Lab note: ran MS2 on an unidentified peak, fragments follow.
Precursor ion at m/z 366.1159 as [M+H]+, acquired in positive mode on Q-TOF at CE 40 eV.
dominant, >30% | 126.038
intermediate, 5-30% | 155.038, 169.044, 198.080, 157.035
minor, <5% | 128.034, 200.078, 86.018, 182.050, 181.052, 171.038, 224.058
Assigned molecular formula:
C16H20ClN5OS
Putative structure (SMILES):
Cc1nc(CNC(=O)N2CCN(c3ccc(Cl)cn3)CC2)sc1C
